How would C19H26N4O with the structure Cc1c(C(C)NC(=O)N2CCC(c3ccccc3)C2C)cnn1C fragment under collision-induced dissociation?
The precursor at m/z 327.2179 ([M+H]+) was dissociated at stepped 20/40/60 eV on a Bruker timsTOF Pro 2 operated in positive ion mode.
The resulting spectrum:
97.077 = 47 C5H9N2+, 123.092 = 100 C7H11N2+, 145.102 = 21 C11H13+, 160.113 = 14 C11H14N+, 166.098 = 22 C8H12N3O+, 188.108 = 43 C12H14NO+, 231.150 = 19 C14H19N2O+, 327.218 = 27 C19H27N4O+
